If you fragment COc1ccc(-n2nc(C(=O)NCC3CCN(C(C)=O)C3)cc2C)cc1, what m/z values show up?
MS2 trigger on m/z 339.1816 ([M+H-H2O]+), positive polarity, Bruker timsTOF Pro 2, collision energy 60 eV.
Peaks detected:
77.039;39 C6H5+|82.029;100 C4H4NO+|119.060;24 C7H7N2+|130.065;76|132.071;28|145.076;38 C9H9N2+|157.076;33 C10H9N2+|159.089;18|172.087;24 C10H10N3+|174.103;23 C10H12N3+|184.088;24 C11H10N3+|200.082;59 C11H10N3O+|214.135;18 C13H16N3+|224.118;20 C14H14N3+|240.113;57 C14H14N3O+
